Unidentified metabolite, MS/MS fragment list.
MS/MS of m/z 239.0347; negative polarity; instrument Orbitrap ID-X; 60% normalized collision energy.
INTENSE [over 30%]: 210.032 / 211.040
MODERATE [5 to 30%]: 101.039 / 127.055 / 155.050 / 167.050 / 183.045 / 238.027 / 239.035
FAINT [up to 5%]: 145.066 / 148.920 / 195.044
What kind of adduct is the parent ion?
[M-H]-
Neutral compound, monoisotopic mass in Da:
240.0423
Which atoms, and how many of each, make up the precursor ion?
C14H7O4-
Assign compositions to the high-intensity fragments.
211.040 C13H7O3-; 210.032 C13H6O3-; 167.050 C12H7O-
Can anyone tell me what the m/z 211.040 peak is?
C13H7O3-
From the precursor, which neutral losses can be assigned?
CO (carbon monoxide) to 211.040
What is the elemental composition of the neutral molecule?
C14H8O4
Determine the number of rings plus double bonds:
11
What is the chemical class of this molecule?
Benzenoids > Anthracenes > Anthraquinones
Which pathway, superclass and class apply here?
Polyketides; Polycyclic aromatic polyketides
Please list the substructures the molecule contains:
ketone; phenol; benzene ring
Putative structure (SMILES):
O=C1c2ccccc2C(=O)c2c1ccc(O)c2O
Compound:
Alizarin
